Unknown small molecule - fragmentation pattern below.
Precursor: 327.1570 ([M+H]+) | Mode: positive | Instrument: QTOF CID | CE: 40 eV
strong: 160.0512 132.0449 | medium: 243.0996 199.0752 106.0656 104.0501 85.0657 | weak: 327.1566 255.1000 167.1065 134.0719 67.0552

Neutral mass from [M+H]+: 327.1570 - 1.0073 = 326.1497 Da.
Elemental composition C16H18N6O2 (+1.8 ppm, RDBE 11), picked from 47 formulas within 10 ppm.
Fragment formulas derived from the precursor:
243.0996 C11H11N6O+, loss of C5H8O
160.0512 C8H6N3O+, loss of C8H13N3O
132.0449 C8H6NO+, loss of C8H13N5O
106.0656 C7H8N+, loss of C9H11N5O2
104.0501 C7H6N+, loss of C9H13N5O2
Pieces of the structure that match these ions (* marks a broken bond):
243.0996 *n1cc(NC(=O)c2ccc3c(c2)nnn3C)cn1
160.0512 *C(=O)c1ccc2c(c1)nnn2C
Result: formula C16H18N6O2, SMILES Cn1nnc2cc(C(=O)Nc3cnn(CC4CCCO4)c3)ccc21
